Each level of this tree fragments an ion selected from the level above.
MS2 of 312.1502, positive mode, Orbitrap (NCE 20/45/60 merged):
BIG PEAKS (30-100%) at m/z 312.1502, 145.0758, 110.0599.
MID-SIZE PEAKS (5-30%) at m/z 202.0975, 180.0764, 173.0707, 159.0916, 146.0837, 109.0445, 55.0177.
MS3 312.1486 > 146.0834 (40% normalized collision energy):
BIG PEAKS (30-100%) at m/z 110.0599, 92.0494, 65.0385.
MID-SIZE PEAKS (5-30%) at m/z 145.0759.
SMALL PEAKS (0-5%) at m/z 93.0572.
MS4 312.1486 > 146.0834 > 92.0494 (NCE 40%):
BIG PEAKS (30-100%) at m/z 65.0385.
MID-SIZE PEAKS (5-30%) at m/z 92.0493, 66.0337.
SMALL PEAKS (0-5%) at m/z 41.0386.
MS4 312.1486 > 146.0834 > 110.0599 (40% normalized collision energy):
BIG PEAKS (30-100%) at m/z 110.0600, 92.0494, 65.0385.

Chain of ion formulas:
C18H19FN3O+ -(C9H9FNO)-> C9H10N2+
1. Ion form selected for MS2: [M+H]+
2. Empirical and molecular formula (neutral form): C18H18FN3O
3. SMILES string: Cc1ccc2nc(C)c(C(=O)N(C)Cc3ccc(F)cc3)n2c1
